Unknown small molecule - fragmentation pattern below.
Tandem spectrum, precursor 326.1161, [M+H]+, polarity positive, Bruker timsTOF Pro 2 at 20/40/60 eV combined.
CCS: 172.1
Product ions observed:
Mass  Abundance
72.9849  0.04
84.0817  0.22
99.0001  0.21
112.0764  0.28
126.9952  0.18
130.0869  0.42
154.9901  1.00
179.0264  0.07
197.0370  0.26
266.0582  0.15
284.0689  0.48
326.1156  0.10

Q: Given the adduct [M+H]+, what is the neutral mass? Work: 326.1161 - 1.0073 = 325.1088 Da.
Formula: C16H20ClNO4, +2.3 ppm, RDBE 7 (one of 54 candidates at 10 ppm).
Formulas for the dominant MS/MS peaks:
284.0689 C13H15ClNO4+, loss of propene (C3H6)
197.0370 C10H10ClO2+, loss of C6H11NO2
154.9901 C7H4ClO2+, loss of C9H17NO2
130.0869 C6H12NO2+, loss of C10H9ClO2
112.0764 C6H10NO+, loss of C10H11ClO3
Assign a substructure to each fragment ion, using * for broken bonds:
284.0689 *Oc1ccc(Cl)cc1C(=O)N1CCCC(C(=O)O)C1
197.0370 *C(=O)c1cc(Cl)ccc1OC(C)C
154.9901 *Oc1ccc(Cl)cc1C(*)=O
130.0869 *N1CCCC(C(=O)O)C1
Correct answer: CC(C)Oc1ccc(Cl)cc1C(=O)N1CCCC(C(=O)O)C1 with formula C16H20ClNO4
